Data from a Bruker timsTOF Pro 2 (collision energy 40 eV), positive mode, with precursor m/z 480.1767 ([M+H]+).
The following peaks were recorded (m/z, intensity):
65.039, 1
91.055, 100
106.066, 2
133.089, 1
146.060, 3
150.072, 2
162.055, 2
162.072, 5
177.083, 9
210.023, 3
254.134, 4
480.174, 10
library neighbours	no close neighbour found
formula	C26H26FN3O3S
smiles	O=C1CCc2cc(S(=O)(=O)NC3CN(Cc4ccccc4)CC3c3ccc(F)cc3)ccc2N1
